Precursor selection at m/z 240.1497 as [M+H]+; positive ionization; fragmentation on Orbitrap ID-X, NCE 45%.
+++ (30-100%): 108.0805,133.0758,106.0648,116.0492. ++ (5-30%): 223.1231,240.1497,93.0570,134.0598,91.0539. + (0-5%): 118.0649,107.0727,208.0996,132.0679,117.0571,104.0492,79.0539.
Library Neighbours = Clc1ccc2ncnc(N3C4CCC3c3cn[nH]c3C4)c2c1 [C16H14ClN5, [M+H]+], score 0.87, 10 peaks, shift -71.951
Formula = C15H17N3
Fragments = 223.1231 C15H15N2+; 133.0758 C8H9N2+; 118.0649 C8H8N+; 116.0492 C8H6N+; 108.0805 C7H10N+; 106.0648 C7H8N+; 93.0570 C6H7N+; 91.0539 C7H7+
Rdbe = 9
Smiles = Cc1ccccc1N=C(N)Nc1ccccc1C
Name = 1,3-Di-o-tolylguanidine
